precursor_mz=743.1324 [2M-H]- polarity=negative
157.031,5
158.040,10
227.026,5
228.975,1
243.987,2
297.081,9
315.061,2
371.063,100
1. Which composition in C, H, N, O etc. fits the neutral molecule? C14H14F2N4O4S
2. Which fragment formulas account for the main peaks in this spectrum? 158.040 C5H8N3OS-
3. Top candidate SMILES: CCCn1c(O)nnc1SCC(=O)Nc1ccc2c(c1)OC(F)(F)O2
4. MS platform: Bruker timsTOF Pro 2
5. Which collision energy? 40 eV
6. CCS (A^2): 255.3
